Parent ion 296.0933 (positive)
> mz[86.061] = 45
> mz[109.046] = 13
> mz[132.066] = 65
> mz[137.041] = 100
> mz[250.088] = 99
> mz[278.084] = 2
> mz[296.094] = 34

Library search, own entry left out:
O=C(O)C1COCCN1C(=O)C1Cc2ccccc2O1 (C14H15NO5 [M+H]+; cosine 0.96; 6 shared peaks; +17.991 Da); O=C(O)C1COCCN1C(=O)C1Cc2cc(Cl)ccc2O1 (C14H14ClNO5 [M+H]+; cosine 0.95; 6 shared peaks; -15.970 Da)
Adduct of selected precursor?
[M+H]+
Neutral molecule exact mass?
295.0856
Possible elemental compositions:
C14H14FNO5 (+1.4 ppm), C12H16F3NO2S (+2.2 ppm), C11H15F2NO6 (-2.4 ppm); 36 CHNOPSFCl formulas within 10 ppm
Proposed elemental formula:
C14H14FNO5
The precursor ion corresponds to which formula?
C14H15FNO5+
Elucidated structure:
O=C(O)C1COCCN1C(=O)C1Cc2cc(F)ccc2O1
Instrument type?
Bruker timsTOF Pro 2
Energy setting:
20 eV
Collision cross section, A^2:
163.0
